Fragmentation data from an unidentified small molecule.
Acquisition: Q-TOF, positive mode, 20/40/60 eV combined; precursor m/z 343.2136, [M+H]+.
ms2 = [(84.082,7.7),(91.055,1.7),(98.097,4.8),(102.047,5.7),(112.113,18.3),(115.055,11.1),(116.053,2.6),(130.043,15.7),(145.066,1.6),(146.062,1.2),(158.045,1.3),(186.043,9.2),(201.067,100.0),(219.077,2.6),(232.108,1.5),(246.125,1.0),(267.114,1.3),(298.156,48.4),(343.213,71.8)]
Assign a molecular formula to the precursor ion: C19H27N4O2+
Which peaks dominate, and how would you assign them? 298.156 C17H20N3O2+; 201.067 C11H9N2O2+; 186.043 C10H6N2O2+; 112.113 C7H14N+; 98.097 C6H12N+; 84.082 C5H10N+
What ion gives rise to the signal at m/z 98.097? C6H12N+
Best-fit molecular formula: C19H26N4O2
What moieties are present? amide; methoxy; tertiary amine; benzene ring; pyrazole
What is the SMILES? COc1ccccc1-c1cc(C(=O)N(C)CC2(N(C)C)CCC2)[nH]n1
